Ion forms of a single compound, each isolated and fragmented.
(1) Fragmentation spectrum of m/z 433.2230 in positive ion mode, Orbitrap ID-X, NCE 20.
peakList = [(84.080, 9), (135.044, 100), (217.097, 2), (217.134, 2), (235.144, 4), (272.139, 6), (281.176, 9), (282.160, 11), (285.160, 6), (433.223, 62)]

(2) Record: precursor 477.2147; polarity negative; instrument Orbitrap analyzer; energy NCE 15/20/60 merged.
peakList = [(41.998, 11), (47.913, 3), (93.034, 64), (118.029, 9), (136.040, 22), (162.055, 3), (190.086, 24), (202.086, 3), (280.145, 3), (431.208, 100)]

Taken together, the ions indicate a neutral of 432.2157 from 433.2230 as [M+H]+; 432.2165 from 477.2147 as [M+HCOO]-.
Formula	C25H28N4O3
Fragments	from the [M+H]+ precursor, 282.160 C17H20N3O+, 281.176 C17H21N4+, 235.144 C13H19N2O2+, 135.044 C8H7O2+, 84.080 C5H10N+
Smiles	COc1ccccc1C(=O)NC1CCN(C(=O)c2cc(-c3ccc(C)cc3C)n[nH]2)CC1
